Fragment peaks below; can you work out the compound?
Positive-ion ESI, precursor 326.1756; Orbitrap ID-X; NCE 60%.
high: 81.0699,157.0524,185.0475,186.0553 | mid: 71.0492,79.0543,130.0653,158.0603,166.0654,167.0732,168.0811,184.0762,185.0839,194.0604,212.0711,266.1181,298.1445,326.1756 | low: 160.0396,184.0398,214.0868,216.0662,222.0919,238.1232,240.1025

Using [M+H]+, the arithmetic 326.1756 - 1.0073 gives 325.1683 Da for M.
Accurate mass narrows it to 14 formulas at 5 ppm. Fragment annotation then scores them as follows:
C13H23N7OS -0.5 ppm, 40%
C11H25FN5O3P +1.3 ppm, 37%
C20H23NO3 +1.6 ppm, 100%
C10H21F2N7O3 +2.9 ppm, 58%
C14H24N5O2P +4.8 ppm, 37%
Most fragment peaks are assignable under C20H23NO3, so it is kept (+1.6 ppm, RDBE 10).
Sub-formulas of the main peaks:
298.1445 C18H20NO3+, loss of ethylene (C2H4)
212.0711 C13H10NO2+, loss of C7H14O
186.0553 C11H8NO2+, loss of C9H16O
185.0475 C11H7NO2+, loss of C9H17O
158.0603 C10H8NO+, loss of C10H16O2
157.0524 C10H7NO+, loss of C10H17O2
81.0699 C6H9+, loss of C14H15NO3
Rough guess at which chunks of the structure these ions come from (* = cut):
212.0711 *C(=O)c1ccc2nc3c(cc2c1)CCCO3
81.0699 *C1CCC(*)CC1
Assigned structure COC1CCC(C(=O)c2ccc3nc4c(cc3c2)CCCO4)CC1; molecular formula C20H23NO3.
Into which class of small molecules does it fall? Organoheterocyclic compounds > Quinolines and derivatives > Quinolones and derivatives
